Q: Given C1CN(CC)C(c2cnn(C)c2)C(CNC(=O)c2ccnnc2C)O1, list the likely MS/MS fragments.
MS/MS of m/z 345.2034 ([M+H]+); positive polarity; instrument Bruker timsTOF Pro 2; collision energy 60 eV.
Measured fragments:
strong (>30%): 95.0610 109.0771
medium (5-30%): 72.0820 80.0503 92.0506 93.0458 93.0582 94.0534 94.0665 105.0453 119.0611 121.0407 121.0768 123.0560 123.0929 125.0716 126.0919 138.0678 148.0874 150.1040
Ion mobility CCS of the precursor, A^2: 188.1
